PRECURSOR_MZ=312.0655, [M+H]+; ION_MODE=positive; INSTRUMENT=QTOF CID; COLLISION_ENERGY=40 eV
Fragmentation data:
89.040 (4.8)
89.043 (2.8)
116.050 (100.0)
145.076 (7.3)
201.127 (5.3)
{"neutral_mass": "311.0576", "candidate_formulas": "C12H13N3O5S (+2.0 ppm), C9H17ClF3NO3S (+4.0 ppm), C15H9F4NO2 (+4.1 ppm), C13H6FN7O2 (+4.9 ppm), C18H8F3NO (+7.8 ppm); 65 CHNOPSFCl formulas within 10 ppm", "formula": "C12H13N3O5S", "fragments": "116.050 C8H6N+, 89.040 C7H5+", "smiles": "N#Cc1ccc(CS(=O)(=O)NCC(=O)NCC(=O)O)cc1", "name": "2-{2-[(4-cyanophenyl)methanesulfonamido]acetamido}acetic acid"}
